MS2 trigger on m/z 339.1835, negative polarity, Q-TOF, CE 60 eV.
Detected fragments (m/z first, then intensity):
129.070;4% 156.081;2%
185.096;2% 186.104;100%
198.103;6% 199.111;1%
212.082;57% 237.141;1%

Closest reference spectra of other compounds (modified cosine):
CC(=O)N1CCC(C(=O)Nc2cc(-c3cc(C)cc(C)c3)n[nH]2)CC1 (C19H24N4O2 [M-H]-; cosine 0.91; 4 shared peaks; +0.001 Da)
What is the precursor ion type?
[M-H]-
Which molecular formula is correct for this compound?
C19H24N4O2
Key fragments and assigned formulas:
212.082 C12H10N3O-; 198.103 C12H12N3-; 186.104 C11H12N3-
Which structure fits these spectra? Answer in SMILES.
CCC(=O)N1CCC(C(=O)Nc2cc(-c3cc(C)cc(C)c3)n[nH]2)C1
What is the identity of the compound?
N-[3-(3,5-dimethylphenyl)-1H-pyrazol-5-yl]-1-propanoylpyrrolidine-3-carboxamide
